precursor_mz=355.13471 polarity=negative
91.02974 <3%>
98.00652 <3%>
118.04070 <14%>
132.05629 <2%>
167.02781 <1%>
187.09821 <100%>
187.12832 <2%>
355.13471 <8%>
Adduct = [M-H]-
Neutral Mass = 356.1419
Formula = C17H20N6OS
Fragments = 187.09821 C10H11N4-; 118.04070 C6H4N3-; 98.00652 C4H4NS-
Groups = nitrile; urea; pyridine; piperazine; thiazole
Smiles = Cc1csc(C(C)NC(=O)N2CCN(c3ccc(C#N)cn3)CC2)n1
Instrument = Orbitrap ID-X
Collision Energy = stepped or merged NCE 15/20/60
